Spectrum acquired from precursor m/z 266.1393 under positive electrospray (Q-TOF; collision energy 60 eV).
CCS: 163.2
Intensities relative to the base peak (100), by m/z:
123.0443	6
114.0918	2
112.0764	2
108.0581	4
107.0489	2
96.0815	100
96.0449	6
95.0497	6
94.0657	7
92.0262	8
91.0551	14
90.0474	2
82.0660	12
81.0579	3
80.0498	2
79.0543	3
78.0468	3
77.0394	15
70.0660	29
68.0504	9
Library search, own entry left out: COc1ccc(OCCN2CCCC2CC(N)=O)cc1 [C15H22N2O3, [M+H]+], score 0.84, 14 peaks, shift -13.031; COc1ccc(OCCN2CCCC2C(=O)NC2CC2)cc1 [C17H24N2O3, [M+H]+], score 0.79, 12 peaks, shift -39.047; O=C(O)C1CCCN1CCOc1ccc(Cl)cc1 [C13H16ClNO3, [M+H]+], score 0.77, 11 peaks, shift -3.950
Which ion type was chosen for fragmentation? [M+H]+
Deduce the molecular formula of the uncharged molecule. C14H19NO4
Connectivity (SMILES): C(CN1CCCC1C(=O)O)Oc1ccc(OC)cc1
Give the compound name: (2S)-1-[2-(4-methoxyphenoxy)ethyl]pyrrolidine-2-carboxylic acid
